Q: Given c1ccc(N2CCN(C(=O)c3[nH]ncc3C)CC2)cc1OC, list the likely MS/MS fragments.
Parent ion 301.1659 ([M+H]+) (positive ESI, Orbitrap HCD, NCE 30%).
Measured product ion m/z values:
- large, over 30%: 109.0395,127.0500,152.0816,193.1334,258.1237
- medium, 5 to 30%: 150.0660,150.0912,176.1070,178.0974,191.1179,301.1659
- small, up to 5%: 108.0555,148.0754
